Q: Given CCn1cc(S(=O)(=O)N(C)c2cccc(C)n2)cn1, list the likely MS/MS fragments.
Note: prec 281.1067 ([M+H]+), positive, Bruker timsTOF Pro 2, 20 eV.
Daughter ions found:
big peaks, >30%: 122.0843 [C7H10N2+] 281.1074 [C12H17N4O2S+]. mid-size peaks, 5-30%: 94.0653 [C6H8N+] 121.0764 [C7H9N2+] 159.0230 [C5H7N2O2S+] 185.0383 [C7H9N2O2S+]. small peaks, <5%: 93.0575 [C6H7N+] 137.0713.
Ion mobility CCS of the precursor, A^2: 159.6
